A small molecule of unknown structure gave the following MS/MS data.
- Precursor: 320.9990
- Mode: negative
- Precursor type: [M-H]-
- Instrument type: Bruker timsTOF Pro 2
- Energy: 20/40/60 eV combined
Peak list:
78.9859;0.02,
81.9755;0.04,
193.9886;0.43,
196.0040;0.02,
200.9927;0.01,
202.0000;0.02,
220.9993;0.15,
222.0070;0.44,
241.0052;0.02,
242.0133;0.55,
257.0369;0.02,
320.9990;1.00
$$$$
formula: C11H9F3N2O2S2
smiles: CS(=O)(=O)Nc1ncc(Cc2ccc(F)c(F)c2F)s1
